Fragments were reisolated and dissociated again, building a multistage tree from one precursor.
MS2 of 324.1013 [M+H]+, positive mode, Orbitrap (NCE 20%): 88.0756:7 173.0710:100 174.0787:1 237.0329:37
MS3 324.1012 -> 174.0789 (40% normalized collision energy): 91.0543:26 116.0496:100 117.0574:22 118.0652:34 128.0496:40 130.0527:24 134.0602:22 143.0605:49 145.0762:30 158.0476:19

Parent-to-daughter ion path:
C14H18N3O4S+ -(C4H8NO3S)-> C10H10N2O+
Q: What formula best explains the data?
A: C14H17N3O4S
Q: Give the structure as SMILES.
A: COc1ccc2cccc(NS(=O)(=O)N3CCOCC3)c2n1
